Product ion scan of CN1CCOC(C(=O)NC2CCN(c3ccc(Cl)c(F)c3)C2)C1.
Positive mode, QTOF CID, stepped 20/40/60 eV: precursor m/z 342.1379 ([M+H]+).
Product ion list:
70.0652;0.16 <C4H8N+>
72.0808;0.07 <C4H10N+>
100.0759;0.73 <C5H10NO+>
128.9904;0.04 <C6H3ClF+>
139.0557;0.02
156.0017;0.06 <C7H4ClFN+>
158.0171;0.02 <C7H6ClFN+>
196.0327;0.03 <C10H8ClFN+>
198.0488;0.09 <C10H10ClFN+>
342.1382;1.00 <C16H22ClFN3O2+>
